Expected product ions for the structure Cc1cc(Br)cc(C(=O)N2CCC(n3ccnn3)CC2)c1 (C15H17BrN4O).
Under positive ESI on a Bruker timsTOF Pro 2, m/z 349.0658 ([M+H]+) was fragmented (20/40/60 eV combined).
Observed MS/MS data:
89.0391,6;
90.0466,15;
168.9652,49;
182.9811,5;
196.9605,100;
280.0338,59;
349.0666,10
Ion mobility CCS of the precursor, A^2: 174.7
